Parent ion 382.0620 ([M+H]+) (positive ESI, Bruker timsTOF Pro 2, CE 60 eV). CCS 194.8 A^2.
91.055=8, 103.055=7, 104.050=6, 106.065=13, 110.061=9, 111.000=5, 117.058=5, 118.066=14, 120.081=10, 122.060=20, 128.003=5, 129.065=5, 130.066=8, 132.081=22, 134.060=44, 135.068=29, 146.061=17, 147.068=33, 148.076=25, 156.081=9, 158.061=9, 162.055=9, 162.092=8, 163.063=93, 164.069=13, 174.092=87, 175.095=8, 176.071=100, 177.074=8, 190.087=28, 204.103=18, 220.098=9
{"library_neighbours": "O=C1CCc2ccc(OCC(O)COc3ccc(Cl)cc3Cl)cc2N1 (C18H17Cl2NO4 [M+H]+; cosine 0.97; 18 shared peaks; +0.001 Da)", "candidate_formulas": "C9H15F3N3O8P (-0.4 ppm), C18H17Cl2NO4 (+3.3 ppm), C8H15Cl2F2N7O4 (+4.4 ppm), C13H13FN7O2PS (-6.8 ppm), C9H16Cl2F3N7S (+7.9 ppm); 165 CHNOPSFCl formulas within 10 ppm", "formula": "C18H17Cl2NO4", "smiles": "c12cc(OCC(O)COc3c(Cl)cccc3Cl)ccc1CCC(=O)N2"}
